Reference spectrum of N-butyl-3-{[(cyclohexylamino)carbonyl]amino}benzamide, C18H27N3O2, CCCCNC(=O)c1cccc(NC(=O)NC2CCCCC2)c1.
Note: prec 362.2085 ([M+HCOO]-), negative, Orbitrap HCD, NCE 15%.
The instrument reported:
- intermediate (5-30%): 191.1182,362.2075
- dominant (30-100%): 44.9977,316.2020
